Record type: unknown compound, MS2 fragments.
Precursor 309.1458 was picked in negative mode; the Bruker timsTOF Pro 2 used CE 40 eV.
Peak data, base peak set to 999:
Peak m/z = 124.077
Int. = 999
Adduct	[M-H]-
Neutral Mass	310.1529
Precursor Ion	C15H21N2O5-
Fragments	124.077 C7H10NO-
Formula	C15H22N2O5
Rdbe	6
Groups	carboxylic acid, amide
Smiles	CC(C)(C)c1cc(C(=O)NC(C(=O)O)C2CCCOC2)no1
